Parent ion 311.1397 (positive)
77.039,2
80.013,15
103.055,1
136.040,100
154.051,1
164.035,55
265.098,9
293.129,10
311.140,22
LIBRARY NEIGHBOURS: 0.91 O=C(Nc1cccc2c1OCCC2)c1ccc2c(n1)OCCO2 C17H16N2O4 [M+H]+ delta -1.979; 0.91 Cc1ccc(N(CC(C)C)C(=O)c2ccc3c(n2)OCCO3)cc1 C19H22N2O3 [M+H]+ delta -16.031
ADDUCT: [M+H]+
FORMULA: C18H18N2O3
FRAGMENTS: 293.129 C18H17N2O2+, 265.098 C16H13N2O2+, 164.035 C8H6NO3+, 136.040 C7H6NO2+, 80.013 C4H2NO+
NEUTRAL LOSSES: H2O (water) to 293.129
SMILES: O=C(Nc1ccc(C2CCC2)cc1)c1ccc2c(n1)OCCO2
INSTRUMENT: Bruker timsTOF Pro 2
COLLISION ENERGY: 20/40/60 eV combined
CCS: 179.1
